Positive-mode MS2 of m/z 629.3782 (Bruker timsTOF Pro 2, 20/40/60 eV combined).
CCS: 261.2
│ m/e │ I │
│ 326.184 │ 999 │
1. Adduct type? [2M+Na]+
2. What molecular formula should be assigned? C17H25N3O2
3. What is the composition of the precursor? C34H50N6NaO4+
4. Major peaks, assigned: 326.184 C17H25N3NaO2+
